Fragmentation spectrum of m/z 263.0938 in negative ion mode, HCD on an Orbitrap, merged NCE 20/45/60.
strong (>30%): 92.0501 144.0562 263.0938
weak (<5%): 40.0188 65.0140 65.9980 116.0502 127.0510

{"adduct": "[M-H]-", "formula": "C15H12N4O", "smiles": "O=C(Nc1ccccc1)c1cn[nH]c1-c1ccccn1"}
